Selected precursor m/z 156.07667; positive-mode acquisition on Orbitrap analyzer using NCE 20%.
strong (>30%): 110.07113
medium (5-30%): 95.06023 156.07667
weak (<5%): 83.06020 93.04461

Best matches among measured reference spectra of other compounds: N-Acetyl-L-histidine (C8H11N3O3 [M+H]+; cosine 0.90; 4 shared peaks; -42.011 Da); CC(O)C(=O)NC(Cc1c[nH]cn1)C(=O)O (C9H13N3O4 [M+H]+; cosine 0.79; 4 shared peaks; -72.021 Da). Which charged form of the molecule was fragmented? [M+H]+. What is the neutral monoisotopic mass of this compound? 155.0695. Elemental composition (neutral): C6H9N3O2. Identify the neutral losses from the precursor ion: CH2O2 (formic acid (or H2O + CO)) to 110.07113. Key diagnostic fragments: 110.07113 = histidine immonium. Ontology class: Organic acids and derivatives > Carboxylic acids and derivatives > Amino acids, peptides, and analogues. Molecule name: L-histidine. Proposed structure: NC(Cc1cnc[nH]1)C(=O)O. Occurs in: Caenorhabditis elegans, Phaseolus vulgaris, Trigonella foenum-graecum and 13 more.
